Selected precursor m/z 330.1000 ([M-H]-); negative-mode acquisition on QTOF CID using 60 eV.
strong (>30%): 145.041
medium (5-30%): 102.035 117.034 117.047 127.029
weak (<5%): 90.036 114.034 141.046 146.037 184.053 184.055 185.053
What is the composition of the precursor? C18H12N5O2-
Can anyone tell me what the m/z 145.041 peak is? C8H5N2O-
What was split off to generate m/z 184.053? C8H6N2O
Which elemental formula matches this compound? C18H13N5O2
Canonical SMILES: O=C(Nc1cccc(-c2ccn[nH]2)c1)c1n[nH]c(=O)c2ccccc12
